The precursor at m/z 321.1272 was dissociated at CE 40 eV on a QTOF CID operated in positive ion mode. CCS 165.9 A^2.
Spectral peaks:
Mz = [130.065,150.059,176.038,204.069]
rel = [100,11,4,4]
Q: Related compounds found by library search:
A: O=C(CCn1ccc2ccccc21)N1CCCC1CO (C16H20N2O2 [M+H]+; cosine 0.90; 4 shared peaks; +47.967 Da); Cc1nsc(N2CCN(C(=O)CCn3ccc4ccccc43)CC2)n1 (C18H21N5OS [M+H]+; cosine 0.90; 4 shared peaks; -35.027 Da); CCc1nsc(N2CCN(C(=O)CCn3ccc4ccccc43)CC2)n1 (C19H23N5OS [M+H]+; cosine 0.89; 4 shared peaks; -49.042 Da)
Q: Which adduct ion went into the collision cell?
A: [M+H]+
Q: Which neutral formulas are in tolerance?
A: C16H20N2O3S (+1.4 ppm), C18H21ClO3 (+6.3 ppm), C8H16F4N6O3 (-6.5 ppm); 55 CHNOPSFCl formulas within 10 ppm
Q: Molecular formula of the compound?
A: C16H20N2O3S
Q: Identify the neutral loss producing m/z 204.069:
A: C8H7N
Q: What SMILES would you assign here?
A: CS(=O)(=O)C1CCN(C(=O)CCn2ccc3ccccc32)C1
